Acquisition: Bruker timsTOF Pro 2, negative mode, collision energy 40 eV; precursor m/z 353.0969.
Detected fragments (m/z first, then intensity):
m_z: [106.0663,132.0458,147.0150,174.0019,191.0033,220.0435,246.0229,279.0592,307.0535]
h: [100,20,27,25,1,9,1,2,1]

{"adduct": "[M-H]-", "neutral_mass": "354.1038", "precursor_ion": "C19H17N2O3S-", "fragments": "174.0019 C9H4NOS-; 147.0150 C8H5NS-; 106.0663 C7H8N-", "formula": "C19H18N2O3S", "rdbe": "12", "groups": "ester; amide; benzene ring; pyridine; thiophene", "smiles": "CCOC(=O)c1cc2cc(NC(=O)Cc3ccc(C)nc3)ccc2s1"}
